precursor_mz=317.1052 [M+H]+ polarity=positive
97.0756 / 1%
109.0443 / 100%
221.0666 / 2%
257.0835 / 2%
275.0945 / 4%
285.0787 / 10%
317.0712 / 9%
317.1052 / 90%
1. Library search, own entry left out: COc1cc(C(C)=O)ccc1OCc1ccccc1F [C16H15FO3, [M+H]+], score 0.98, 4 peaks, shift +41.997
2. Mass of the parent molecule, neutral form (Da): 316.0972
3. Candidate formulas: C10H17ClN8S (-2.0 ppm), C9H21ClN4O4S (+2.3 ppm), C15H13FN4O3 (+2.4 ppm), C8H21N4O5PS (+2.8 ppm), C11H18F2O8 (+3.0 ppm); 27 CHNOPSFCl formulas within 5 ppm
4. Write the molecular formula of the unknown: C15H13FN4O3
5. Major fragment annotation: 285.0787 C14H10FN4O2+; 275.0945 C13H12FN4O2+; 109.0443 C7H6F+
6. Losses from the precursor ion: CH4O (methanol) to 285.0787
7. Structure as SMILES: COC(=O)Cn1cnc2c(cnn2Cc2ccccc2F)c1=O
8. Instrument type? Orbitrap ID-X
9. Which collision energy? NCE 20
